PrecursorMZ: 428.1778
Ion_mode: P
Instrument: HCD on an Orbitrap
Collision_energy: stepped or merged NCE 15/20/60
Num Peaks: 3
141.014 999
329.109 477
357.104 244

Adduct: [M+H]+
Formula: C23H23F2N3O3
Fragments: 357.104 C19H15F2N2O3+; 329.109 C18H15F2N2O2+; 141.014 C7H3F2O+
Smiles: CC(=O)Nc1ccc2c(c1)CN(C(=O)c1c(F)cccc1F)C(C(=O)N1CCCC1)C2
Name: N-[2-(2,6-DIFLUOROBENZOYL)-3-(PYRROLIDINE-1-CARBONYL)-1,2,3,4-TETRAHYDROISOQUINOLIN-7-YL]ACETAMIDE
